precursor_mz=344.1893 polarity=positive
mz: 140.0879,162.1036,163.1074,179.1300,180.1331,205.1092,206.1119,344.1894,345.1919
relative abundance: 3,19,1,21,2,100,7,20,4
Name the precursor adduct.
[M+H]+
Best-fit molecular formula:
C18H22FN5O
What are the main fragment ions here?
205.1092 C10H13N4O+
Structural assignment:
O=C(NCCc1ccccc1F)NC1CCCN(c2ncccn2)C1
MS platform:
Bruker timsTOF Pro 2
Which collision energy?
20 eV
CCS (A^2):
175.5
